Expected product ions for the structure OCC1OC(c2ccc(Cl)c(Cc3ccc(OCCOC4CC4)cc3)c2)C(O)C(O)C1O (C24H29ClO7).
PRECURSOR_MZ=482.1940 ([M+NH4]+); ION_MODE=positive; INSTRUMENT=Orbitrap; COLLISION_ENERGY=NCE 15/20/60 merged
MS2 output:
m/z: 371.1054 329.0951 287.0835 191.0260 179.0259 167.0259 151.0753 151.0308 143.0702 139.0309 133.0647 107.0489 105.0696 103.0540 103.0387 69.0332
rel_int: 12 14 11 33 12 100 54 18 26 73 48 32 19 28 16 21
annotation: [C21H20ClO4+] [C19H18ClO3+] [C17H16ClO2+] [C11H8ClO+] [C10H8ClO+] [C9H8ClO+] [C9H11O2+] [C9H8Cl+] - [C8H8Cl+] [C9H9O+] [C7H7O+] [C8H9+] [C8H7+] [C4H7O3+] [C4H5O+]
